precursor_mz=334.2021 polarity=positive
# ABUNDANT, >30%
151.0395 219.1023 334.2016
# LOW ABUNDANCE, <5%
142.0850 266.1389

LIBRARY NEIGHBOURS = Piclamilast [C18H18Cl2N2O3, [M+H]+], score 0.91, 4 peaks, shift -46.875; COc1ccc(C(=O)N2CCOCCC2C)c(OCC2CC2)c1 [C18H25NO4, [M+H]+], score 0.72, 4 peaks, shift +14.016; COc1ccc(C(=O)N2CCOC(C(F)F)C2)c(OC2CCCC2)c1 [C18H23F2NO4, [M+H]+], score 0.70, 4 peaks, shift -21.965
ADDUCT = [M+H]+
CANDIDATE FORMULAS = C12H27N7O2S (+0.4 ppm), C19H27NO4 (+2.4 ppm), C14H27F4NO3 (+6.4 ppm), C15H29FN3O2P (-10.0 ppm); 21 CHNOPSFCl formulas within 10 ppm
FORMULA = C19H27NO4
FRAGMENTS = 219.1023 C13H15O3+; 151.0395 C8H7O3+
SMILES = COc1cc(C(=O)N2CCC(OC)CC2)ccc1OC1CCCC1
INSTRUMENT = Bruker timsTOF Pro 2
COLLISION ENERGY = 20 eV
CCS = 188.1
